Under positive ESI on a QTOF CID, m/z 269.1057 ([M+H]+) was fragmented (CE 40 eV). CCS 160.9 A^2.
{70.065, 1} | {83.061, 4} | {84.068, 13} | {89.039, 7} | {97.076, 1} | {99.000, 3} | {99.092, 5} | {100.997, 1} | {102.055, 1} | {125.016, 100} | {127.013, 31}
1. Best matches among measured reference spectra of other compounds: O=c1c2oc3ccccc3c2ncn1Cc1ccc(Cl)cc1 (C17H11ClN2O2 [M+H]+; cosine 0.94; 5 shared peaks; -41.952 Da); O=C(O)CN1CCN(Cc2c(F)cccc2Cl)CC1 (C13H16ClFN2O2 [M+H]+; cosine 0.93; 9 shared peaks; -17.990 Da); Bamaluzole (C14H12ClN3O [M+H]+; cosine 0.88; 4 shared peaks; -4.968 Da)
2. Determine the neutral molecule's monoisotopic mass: 268.0979
3. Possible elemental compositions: C13H17ClN2O2 (+2.1 ppm), C10H18ClFN2O3 (-2.1 ppm), C12H17N2O3P (+2.8 ppm), C11H21FO2S2 (+6.4 ppm); 23 CHNOPSFCl formulas within 10 ppm
4. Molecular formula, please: C13H17ClN2O2
5. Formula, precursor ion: C13H18ClN2O2+
6. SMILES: O=C(O)CN1CCN(Cc2cccc(Cl)c2)CC1
7. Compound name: 2-{4-[(3-chlorophenyl)methyl]piperazin-1-yl}acetic acid
